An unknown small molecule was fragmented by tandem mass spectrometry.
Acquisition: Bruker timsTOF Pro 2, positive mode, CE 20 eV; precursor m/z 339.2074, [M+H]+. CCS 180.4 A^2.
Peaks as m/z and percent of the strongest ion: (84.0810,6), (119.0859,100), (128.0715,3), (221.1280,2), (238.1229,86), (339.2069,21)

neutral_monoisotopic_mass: 338.1994. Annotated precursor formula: C21H27N2O2+. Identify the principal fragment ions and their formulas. 238.1229 C16H16NO+; 128.0715 C6H10NO2+; 119.0859 C9H11+; 84.0810 C5H10N+. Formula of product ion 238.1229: C16H16NO+. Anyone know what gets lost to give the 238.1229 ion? C5H11NO. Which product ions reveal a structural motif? 84.0810 = tetrahydropyridinium (piperidine type). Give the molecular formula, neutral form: C21H26N2O2. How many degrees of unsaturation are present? 10. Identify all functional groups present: amide; alcohol; aniline nitrogen; benzene ring; piperidine. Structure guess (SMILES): c1(C(=O)N2CCCC(O)C2)ccccc1NCc1cc(C)ccc1C. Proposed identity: 1-(2-{[(2,5-dimethylphenyl)methyl]amino}benzoyl)piperidin-3-ol.
